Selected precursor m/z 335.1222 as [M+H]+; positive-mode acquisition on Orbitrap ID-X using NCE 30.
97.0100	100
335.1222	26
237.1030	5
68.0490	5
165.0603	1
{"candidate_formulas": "C17H19FN2O2S (-0.6 ppm), C9H23N2O9P (+2.4 ppm), C10H19FN8S2 (-2.7 ppm); 36 CHNOPSFCl formulas within 5 ppm", "formula": "C17H19FN2O2S", "fragments": "237.1030 C12H14FN2O2+, 97.0100 C5H5S+, 68.0490 C4H6N+", "smiles": "c1cc(OCC(=O)NC2CCN(Cc3ccsc3)C2)ccc1F", "name": "2-(4-fluorophenoxy)-N-{1-[(thiophen-3-yl)methyl]pyrrolidin-3-yl}acetamide"}
